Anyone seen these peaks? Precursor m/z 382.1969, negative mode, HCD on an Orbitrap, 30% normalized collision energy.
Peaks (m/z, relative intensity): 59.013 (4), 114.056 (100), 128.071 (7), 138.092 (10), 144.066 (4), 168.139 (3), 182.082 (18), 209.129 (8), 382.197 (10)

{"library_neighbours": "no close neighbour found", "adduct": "[M-H]-", "formula": "C18H29N3O6", "diagnostic_ions": "59.013 = acetate or sugar cross-ring ion", "smiles": "C(C)C(C)C(NC(=O)C1OC1C(=O)NCCC)C(=O)N1CCCC1C(=O)O"}
